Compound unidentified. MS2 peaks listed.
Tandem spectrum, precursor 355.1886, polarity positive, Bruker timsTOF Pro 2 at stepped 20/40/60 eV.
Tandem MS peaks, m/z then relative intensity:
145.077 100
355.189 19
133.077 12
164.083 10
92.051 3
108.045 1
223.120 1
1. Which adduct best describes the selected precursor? [M+H]+
2. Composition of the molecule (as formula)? C18H22N6O2
3. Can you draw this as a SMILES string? CC(=O)NC1(c2nc(C)no2)CCN(Cc2cnc3ccc(C)cn23)C1
